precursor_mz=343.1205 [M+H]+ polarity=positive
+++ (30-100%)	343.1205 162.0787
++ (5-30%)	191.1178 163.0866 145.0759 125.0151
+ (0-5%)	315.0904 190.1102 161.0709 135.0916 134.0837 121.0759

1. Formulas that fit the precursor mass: C9H17ClF2N8O2 (+0.3 ppm), C19H19ClN2O2 (-0.8 ppm), C11H21Cl2FN6O (-1.7 ppm), C14H16F2N4O4 (-2.2 ppm), C14H22ClF3N2S (-3.5 ppm); 36 CHNOPSFCl formulas within 5 ppm
2. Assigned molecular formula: C19H19ClN2O2
3. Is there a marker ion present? 125.0151 = chlorobenzyl
4. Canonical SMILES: CCN1C(=O)CCc2cc(NC(=O)Cc3ccccc3Cl)ccc21
5. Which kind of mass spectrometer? Orbitrap ID-X
6. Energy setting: merged NCE 20/60
